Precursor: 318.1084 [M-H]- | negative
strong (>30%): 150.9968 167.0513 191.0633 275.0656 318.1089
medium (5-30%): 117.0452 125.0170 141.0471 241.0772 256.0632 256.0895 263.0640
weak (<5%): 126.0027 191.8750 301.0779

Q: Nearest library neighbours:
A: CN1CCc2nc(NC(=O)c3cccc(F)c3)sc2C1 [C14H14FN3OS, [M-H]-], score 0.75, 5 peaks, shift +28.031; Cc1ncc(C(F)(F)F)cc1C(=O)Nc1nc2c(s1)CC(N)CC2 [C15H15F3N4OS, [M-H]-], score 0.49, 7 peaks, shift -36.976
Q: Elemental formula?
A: C16H18FN3OS
Q: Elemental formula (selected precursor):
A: C16H17FN3OS-
Q: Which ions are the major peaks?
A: 275.0656 C14H12FN2OS-; 263.0640 C16H11N2S-; 150.9968 C6H3N2OS-; 125.0170 C5H5N2S-
Q: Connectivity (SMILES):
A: C1c2sc(NC(=O)c3cc(F)ccc3CC)nc2CCC1N
Q: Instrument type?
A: Bruker timsTOF Pro 2
Q: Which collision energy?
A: 40 eV
Q: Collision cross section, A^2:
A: 178.8
